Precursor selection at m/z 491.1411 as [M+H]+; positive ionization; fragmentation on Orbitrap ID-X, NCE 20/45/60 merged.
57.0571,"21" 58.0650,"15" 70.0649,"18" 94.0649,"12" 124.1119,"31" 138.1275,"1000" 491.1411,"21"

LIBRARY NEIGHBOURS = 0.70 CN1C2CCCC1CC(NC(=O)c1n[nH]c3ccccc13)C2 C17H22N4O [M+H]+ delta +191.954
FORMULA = C24H25Cl2FN4O2
PRECURSOR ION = C24H26Cl2FN4O2+
FRAGMENTS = 138.1275 C9H16N+; 124.1119 C8H14N+
GROUPS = methoxy, tertiary amine, aniline nitrogen, benzene ring, pyrrolidine, pyrimidine, aryl fluoride
SMILES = COc1cc2c(Nc3ccc(Cl)c(Cl)c3F)ncnc2cc1OCC1CC2CN(C)CC2C1
NAME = Tesevatinib
